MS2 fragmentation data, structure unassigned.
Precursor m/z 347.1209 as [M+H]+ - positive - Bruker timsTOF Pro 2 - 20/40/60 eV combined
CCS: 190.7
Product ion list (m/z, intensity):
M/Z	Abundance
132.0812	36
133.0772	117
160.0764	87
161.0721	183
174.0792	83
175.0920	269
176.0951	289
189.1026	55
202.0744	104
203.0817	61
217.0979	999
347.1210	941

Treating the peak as [M+H]+ leaves a neutral of 347.1209 - 1.0073 = 346.1136 Da.
Mass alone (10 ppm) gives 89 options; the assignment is C18H16F2N2O3, error +2.1 ppm, RDBE 11.
The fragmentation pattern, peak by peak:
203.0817 C11H11N2O2+, loss of C7H6F2O
189.1026 C11H13N2O+, loss of C7H4F2O2
174.0792 C10H10N2O+, loss of C8H7F2O2
132.0812 C9H10N+, loss of C9H7F2NO3
Fragment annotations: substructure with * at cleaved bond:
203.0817 *C(=O)Nc1ccc2c(c1)CCC(=O)N2C
174.0792 *Nc1ccc2c(c1)CCC(=O)N2C
It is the C18H16F2N2O3 compound drawn as c1(NC(=O)COc2ccc(F)c(F)c2)ccc2c(c1)CCC(=O)N2C.
